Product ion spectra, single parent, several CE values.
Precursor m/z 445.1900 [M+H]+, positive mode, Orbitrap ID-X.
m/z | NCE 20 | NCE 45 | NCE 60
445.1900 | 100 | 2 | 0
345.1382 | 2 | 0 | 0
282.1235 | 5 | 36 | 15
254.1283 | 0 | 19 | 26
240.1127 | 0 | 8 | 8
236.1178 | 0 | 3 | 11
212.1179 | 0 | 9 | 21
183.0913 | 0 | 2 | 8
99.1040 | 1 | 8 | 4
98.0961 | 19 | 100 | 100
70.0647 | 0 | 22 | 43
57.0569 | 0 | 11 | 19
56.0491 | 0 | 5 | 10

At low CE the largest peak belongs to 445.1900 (C22H29N4O4S+); by high CE, 98.0961 (C6H12N+) is largest.
1. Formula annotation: C22H28N4O4S
2. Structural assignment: CCc1nn2c(c1-c1ccc(C)c(S(=O)(=O)N3CCCCCC3)c1)NC(=O)CCC2=O
3. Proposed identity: 3-[3-(AZEPANE-1-SULFONYL)-4-METHYLPHENYL]-2-ETHYL-4H,5H,6H,7H,8H-PYRAZOLO[1,5-A][1,3]DIAZEPINE-5,8-DIONE
